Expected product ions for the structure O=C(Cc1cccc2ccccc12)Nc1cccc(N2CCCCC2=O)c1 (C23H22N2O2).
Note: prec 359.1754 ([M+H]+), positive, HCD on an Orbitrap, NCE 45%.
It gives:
141.0697:100[C11H9+] 143.0854:4[C11H11+] 147.0915:4[C9H11N2+] 174.0913:4[C11H12NO+] 191.1178:72[C11H15N2O+] 217.0973:3[C12H13N2O2+] 341.1644:10[C23H21N2O+] 359.1750:9[C23H23N2O2+]
